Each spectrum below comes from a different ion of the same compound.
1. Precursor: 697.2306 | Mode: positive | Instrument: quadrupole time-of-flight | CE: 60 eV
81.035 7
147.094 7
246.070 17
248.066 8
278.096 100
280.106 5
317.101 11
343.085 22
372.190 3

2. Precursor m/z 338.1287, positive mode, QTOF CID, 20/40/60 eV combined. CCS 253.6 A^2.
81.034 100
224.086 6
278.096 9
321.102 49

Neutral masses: 337.1207 from 697.2306 as [2M+Na]+, 337.1214 from 338.1287 as [M+H]+.
Composition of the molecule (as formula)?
C14H19N5O3S
Fragment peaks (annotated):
from the [M+H]+ precursor, 321.102 C14H17N4O3S+; 278.096 C13H16N3O2S+; 224.086 C10H14N3OS+; 81.034 C5H5O+
What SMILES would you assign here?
NC(=O)NC(=O)CCSc1nnc(C(C)C)n1Cc1ccco1
